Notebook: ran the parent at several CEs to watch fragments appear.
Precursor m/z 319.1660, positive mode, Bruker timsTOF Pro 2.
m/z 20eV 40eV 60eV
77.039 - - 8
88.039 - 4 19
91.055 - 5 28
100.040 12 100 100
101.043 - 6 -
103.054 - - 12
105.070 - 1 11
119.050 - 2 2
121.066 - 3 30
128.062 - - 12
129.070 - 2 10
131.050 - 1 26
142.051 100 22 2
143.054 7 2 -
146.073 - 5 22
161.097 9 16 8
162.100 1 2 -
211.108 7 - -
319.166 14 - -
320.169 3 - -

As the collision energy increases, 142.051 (C6H8NO3+) gives way to 100.040 (C4H6NO2+) as the dominant ion.
{"adduct": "[M+H]+", "formula": "C17H22N2O4", "smiles": "COc1ccc(C2CCCN2C(=O)CCN2CCOC2=O)cc1"}
